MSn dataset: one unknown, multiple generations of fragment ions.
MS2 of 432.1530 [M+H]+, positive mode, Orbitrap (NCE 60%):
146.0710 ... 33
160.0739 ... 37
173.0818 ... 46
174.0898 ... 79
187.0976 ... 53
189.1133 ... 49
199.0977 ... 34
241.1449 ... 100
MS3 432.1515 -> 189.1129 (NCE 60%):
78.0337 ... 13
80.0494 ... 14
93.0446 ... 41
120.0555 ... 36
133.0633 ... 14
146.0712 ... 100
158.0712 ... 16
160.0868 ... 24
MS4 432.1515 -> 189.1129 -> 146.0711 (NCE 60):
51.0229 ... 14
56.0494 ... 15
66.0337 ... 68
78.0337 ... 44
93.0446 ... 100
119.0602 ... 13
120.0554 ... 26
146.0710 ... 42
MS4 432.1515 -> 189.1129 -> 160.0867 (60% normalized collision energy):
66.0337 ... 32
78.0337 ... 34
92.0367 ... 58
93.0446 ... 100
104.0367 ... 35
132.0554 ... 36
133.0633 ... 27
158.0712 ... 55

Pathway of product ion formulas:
C20H26N5O2S2+ -(C10H13NO2S2)-> C10H13N4+ -(C2H5N)-> C8H8N3+
C20H26N5O2S2+ -(C10H13NO2S2)-> C10H13N4+ -(CH3N)-> C9H10N3+
Which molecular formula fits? C20H25N5O2S2. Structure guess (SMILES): N1(S(=O)(=O)c2cccs2)CCCC2(C1)Nc1cccnc1N=C2NC1CCCC1. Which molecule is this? (Chimeric precursor selection).
